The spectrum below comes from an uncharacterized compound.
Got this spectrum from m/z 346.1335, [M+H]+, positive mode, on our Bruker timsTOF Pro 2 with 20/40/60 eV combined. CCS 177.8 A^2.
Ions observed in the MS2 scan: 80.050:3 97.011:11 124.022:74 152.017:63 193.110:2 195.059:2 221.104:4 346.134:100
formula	C16H19N5O2S
smiles	COc1ccnc(N2CCN(C(=O)c3cnc(C4CC4)s3)CC2)n1
